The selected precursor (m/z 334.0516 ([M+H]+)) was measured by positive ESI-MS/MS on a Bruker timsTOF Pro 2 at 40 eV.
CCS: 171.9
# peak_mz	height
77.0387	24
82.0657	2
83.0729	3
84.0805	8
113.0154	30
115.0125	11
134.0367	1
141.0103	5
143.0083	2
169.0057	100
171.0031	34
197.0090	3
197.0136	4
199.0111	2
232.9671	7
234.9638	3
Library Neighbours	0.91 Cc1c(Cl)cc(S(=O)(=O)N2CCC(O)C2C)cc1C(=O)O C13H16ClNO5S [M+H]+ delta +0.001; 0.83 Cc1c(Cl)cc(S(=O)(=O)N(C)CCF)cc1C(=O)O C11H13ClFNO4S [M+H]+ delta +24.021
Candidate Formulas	C13H16ClNO5S (+1.7 ppm), C8H17Cl2N5O3S (+4.2 ppm), C11H19Cl2FNO3P (-6.1 ppm), C8H10F3N3O8 (+7.0 ppm); 91 CHNOPSFCl formulas within 10 ppm
Formula	C13H16ClNO5S
Precursor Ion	C13H17ClNO5S+
Fragments	232.9671 C8H6ClO4S+; 169.0057 C8H6ClO2+; 113.0154 C6H6Cl+; 84.0805 C5H10N+; 77.0387 C6H5+
Name	3-chloro-5-{[(3R)-3-hydroxypiperidin-1-yl]sulfonyl}-2-methylbenzoic acid
Smiles	Cc1c(Cl)cc(S(=O)(=O)N2CCCC(O)C2)cc1C(=O)O
